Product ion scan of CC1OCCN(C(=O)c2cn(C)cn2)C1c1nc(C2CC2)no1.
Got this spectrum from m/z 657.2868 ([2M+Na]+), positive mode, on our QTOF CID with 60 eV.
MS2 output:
[340.1391, 100%] [C15H19N5NaO3+]|[236.1051, 6%]|[230.0914, 7%]|[208.1092, 41%]|[174.0643, 66%] [C7H9N3NaO+]|[165.0664, 3%] [C8H9N2O2+]|
[164.1184, 22%] [C9H14N3+]|[160.1125, 10%]|[149.0326, 3%] [C5H6N2NaO2+]|[148.0859, 3%] [C8H10N3+]|[138.1032, 5%] [C7H12N3+]|[109.0401, 17%] [C5H5N2O+]
Ion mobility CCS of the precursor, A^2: 254.3
